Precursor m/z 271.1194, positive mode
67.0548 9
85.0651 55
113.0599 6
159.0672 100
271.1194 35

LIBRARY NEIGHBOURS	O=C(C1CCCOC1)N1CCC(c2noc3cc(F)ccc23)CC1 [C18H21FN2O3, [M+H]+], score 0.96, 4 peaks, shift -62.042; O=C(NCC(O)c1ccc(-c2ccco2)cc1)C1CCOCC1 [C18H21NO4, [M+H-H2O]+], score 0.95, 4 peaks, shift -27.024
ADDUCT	[M+H]+
CANDIDATE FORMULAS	C14H14N4O2 (+1.7 ppm), C12H19N2O3P (-4.5 ppm), C9H20FN2O4P (-8.7 ppm); 22 CHNOPSFCl formulas within 10 ppm
FORMULA	C14H14N4O2
GROUPS	benzene ring; pyrazole
SMILES	c1ccc2c(-c3noc(C4CCOCC4)n3)n[nH]c2c1
INSTRUMENT	Bruker timsTOF Pro 2
COLLISION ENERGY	20 eV
CCS	161.9
